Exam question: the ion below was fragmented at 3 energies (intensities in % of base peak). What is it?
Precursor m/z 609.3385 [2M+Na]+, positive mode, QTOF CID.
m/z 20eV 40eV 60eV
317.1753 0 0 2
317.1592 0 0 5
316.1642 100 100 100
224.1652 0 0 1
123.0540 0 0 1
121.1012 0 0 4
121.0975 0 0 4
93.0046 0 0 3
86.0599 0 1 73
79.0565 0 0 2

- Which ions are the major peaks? 316.1642 C15H23N3NaO3+; 86.0599 C4H8NO+
- Give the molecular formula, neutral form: C15H23N3O3
- SMILES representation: O=C(CCC1CCCCC1)N1CCOCC1c1ncon1
